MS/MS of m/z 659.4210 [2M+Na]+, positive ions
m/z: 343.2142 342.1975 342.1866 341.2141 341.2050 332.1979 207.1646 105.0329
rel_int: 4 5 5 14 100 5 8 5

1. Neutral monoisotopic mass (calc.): 318.2168
2. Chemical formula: C16H26N6O
3. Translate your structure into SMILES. C(C)(C)c1nnc(CN2CCCC(Cn3nc(C)nc3C)C2)o1
4. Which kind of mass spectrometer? Bruker timsTOF Pro 2
5. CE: 20/40/60 eV combined
